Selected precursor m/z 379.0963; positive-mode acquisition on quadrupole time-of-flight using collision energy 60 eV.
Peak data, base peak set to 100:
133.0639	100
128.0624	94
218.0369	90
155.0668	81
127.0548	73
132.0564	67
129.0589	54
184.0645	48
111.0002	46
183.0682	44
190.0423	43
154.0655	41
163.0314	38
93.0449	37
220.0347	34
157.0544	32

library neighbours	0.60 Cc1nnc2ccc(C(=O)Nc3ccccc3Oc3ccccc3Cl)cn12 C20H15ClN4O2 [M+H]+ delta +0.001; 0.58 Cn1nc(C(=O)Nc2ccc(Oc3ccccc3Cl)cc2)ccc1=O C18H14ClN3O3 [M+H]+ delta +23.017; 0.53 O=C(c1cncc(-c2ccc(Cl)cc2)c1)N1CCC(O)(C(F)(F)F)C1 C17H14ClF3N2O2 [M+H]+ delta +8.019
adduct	[M+H]+
candidate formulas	C20H15ClN4O2 (+1.8 ppm), C19H23O2PS2 (+3.5 ppm), C11H16F2N8OS2 (+8.9 ppm), C10H10F4N10O2 (-9.0 ppm), C10H18ClF3N6O2S (+10.0 ppm); 162 CHNOPSFCl formulas within 10 ppm
formula	C20H15ClN4O2
precursor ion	C20H16ClN4O2+
groups	amide; benzene ring; pyridine; aryl chloride
name	N-[4-(2-chlorophenoxy)phenyl]-3-methyl-[1,2,4]triazolo[4,3-a]pyridine-6-carboxamide
smiles	Cc1nnc2ccc(C(=O)Nc3ccc(Oc4ccccc4Cl)cc3)cn12
